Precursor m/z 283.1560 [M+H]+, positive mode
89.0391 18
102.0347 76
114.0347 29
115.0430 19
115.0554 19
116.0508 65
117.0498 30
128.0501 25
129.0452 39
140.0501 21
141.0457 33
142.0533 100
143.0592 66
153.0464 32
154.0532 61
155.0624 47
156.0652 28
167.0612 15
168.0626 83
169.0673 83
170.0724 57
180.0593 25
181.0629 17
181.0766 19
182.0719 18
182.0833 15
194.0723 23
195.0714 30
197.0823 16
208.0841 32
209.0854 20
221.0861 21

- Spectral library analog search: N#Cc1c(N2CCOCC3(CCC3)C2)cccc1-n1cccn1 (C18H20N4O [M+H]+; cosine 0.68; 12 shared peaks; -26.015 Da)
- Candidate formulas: C13H19FN4O2 (-1.7 ppm), C16H18N4O (+2.3 ppm), C12H26O5S (-4.9 ppm), C12H24ClFN2O2 (-8.2 ppm); 19 CHNOPSFCl formulas within 10 ppm
- Determine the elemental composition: C16H18N4O
- Elucidated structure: COC1CCN(c2cccc(-n3cccn3)c2C#N)CC1
- Which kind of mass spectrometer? Bruker timsTOF Pro 2
- Collision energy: 60 eV
- CCS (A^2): 164.8
